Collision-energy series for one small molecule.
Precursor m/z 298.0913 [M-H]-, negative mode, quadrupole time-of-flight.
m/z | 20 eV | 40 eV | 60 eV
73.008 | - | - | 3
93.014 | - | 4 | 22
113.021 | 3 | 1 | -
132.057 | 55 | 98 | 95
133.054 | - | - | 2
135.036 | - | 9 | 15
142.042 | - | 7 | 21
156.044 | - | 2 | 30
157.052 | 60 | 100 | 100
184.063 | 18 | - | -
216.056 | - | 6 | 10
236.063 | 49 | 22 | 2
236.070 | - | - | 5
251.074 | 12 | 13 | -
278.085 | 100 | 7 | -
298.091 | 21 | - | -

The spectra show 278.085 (C15H9FN5-) as the strongest signal at low energy, with 157.052 (C8H5N4-) taking its place at high energy.
{"fragments": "278.085 C15H9FN5-; 236.063 C14H7FN3-; 216.056 C14H6N3-; 184.063 C9H6N5-; 157.052 C8H5N4-; 156.044 C8H4N4-; 142.042 C8H4N3-; 93.014 C6H2F-", "formula": "C15H11F2N5", "smiles": "NC1=Nc2nc3ccccc3n2C(c2ccc(F)cc2F)N1"}
